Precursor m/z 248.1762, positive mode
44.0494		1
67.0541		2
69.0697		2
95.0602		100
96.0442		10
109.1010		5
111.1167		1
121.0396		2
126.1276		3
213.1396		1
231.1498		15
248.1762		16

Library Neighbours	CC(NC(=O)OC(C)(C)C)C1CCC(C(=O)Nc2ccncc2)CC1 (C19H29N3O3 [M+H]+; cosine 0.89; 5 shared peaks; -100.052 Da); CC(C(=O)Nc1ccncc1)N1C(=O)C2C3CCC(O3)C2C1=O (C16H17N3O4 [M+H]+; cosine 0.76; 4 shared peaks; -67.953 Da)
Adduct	[M+H]+
Candidate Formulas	C14H21N3O (+1.9 ppm), C11H22FN3O2 (-2.8 ppm), C12H26NO2P (-4.8 ppm)
Formula	C14H21N3O
Groups	amide, primary amine, pyridine
Smiles	CC(N)C1CCC(C(=O)Nc2ccncc2)CC1
Name	trans-4-[(1R)-1-aminoethyl]-N-pyridin-4-ylcyclohexane-1-carboxamide
Instrument	Orbitrap ID-X
Collision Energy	30% (normalized)
